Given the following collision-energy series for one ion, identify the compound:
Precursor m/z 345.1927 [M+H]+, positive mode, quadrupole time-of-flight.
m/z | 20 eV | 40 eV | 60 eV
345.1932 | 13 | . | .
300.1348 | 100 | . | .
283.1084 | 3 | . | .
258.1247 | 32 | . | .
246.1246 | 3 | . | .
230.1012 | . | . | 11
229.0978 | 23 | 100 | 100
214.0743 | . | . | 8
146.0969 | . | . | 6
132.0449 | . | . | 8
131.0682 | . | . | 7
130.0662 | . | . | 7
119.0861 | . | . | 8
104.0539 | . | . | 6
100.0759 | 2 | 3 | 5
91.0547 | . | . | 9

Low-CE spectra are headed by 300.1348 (C16H18N3O3+); high-CE spectra are headed by 229.0978 (C13H13N2O2+).
Question: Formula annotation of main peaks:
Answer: 300.1348 C16H18N3O3+, 258.1247 C14H16N3O2+, 229.0978 C13H13N2O2+
Question: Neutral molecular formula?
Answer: C18H24N4O3
Question: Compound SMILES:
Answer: CC(C)c1cccc(-n2cc(O)c(C(=O)NCCC(=O)N(C)C)n2)c1
